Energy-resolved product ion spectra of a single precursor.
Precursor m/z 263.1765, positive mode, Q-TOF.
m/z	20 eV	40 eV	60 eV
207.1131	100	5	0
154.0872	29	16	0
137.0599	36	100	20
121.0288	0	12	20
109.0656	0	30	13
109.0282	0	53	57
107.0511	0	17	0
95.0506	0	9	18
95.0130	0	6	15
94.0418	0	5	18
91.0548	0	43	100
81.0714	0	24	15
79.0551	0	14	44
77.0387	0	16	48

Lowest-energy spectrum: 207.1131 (C11H15N2O2+) on top. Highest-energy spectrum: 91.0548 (C7H7+) on top.
Note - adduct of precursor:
[M+H]+
Interpreted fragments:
207.1131 C11H15N2O2+; 154.0872 C8H12NO2+; 137.0599 C8H9O2+; 121.0288 C7H5O2+; 109.0656 C7H9O+; 107.0511 C7H7O+; 95.0506 C6H7O+; 95.0130 C5H3O2+
Anyone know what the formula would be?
C15H22N2O2
Report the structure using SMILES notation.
N#CCCN(C(=O)c1occc1C(C)C)C(C)(C)C
